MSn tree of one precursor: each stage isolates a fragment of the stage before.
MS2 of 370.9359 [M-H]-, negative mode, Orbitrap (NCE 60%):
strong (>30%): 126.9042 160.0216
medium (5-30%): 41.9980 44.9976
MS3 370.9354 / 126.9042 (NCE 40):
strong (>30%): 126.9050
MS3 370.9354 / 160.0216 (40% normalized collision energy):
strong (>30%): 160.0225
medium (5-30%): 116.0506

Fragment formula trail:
C12H8IN2O2S-, minus C12H8N2O2S gives I-
Q: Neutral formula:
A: C12H9IN2O2S
Q: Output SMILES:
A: O=C(NNC(=O)c1ccccc1I)c1cccs1
